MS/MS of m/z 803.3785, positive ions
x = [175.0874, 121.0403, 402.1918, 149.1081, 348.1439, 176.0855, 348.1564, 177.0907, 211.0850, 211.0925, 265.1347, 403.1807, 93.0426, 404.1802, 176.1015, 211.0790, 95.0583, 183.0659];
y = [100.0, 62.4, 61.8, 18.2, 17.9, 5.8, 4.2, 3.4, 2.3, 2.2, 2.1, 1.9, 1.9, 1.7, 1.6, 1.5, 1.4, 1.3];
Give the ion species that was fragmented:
[2M+H]+
Which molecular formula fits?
C23H23N5O2
Write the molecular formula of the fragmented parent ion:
C46H47N10O4+
Interpreted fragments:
402.1918 C23H24N5O2+, 175.0874 C10H11N2O+, 121.0403 C6H5N2O+
What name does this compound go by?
6-[(cyclopropylmethyl)amino]-N-{[3-(pyridine-4-amido)phenyl]methyl}pyridine-3-carboxamide
What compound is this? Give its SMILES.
O=C(NCc1cccc(NC(=O)c2ccncc2)c1)c1ccc(NCC2CC2)nc1
Which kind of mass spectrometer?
Bruker timsTOF Pro 2
CE:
60 eV
Collision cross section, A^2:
285.9
